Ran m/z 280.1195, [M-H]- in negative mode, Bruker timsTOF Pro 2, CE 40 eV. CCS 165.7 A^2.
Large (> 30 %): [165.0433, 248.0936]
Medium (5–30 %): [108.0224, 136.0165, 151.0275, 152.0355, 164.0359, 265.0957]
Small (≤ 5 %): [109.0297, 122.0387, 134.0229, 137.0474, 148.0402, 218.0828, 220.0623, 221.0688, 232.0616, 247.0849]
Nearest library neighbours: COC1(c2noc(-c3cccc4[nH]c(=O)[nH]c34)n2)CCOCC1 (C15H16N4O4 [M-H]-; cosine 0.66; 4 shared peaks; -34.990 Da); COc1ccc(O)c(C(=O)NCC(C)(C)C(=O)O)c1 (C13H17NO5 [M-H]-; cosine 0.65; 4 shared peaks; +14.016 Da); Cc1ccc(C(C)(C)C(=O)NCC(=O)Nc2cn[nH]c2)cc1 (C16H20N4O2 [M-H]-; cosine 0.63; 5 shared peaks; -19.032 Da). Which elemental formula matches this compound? C14H19NO5. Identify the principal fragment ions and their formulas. 265.0957 C13H15NO5-, 248.0936 C13H14NO4-, 165.0433 C8H7NO3-, 164.0359 C8H6NO3-, 152.0355 C7H6NO3-, 151.0275 C7H5NO3-, 136.0165 C7H4O3-, 108.0224 C6H4O2-. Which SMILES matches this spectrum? COc1cccc(C(=O)NCC2(O)CCOC2C)c1O.
